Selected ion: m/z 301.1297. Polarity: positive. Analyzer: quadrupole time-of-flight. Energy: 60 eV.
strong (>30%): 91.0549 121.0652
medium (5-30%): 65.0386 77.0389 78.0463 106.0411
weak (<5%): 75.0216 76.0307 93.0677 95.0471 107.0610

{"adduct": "[M+H]+", "neutral_mass": "300.1222", "fragments": "121.0652 C8H9O+, 91.0549 C7H7+, 78.0463 C6H6+, 77.0389 C6H5+, 65.0386 C5H5+", "diagnostic_ions": "91.0549 = benzyl/tropylium; 77.0389 = phenyl", "formula": "C15H16N4O3", "groups": "methoxy; benzene ring; imidazole; pyrimidine", "name": "7-[(3-methoxyphenyl)methyl]-1,3-dimethyl-2,3,6,7-tetrahydro-1H-purine-2,6-dione", "smiles": "c12ncn(Cc3cccc(OC)c3)c1c(=O)n(C)c(=O)n2C"}
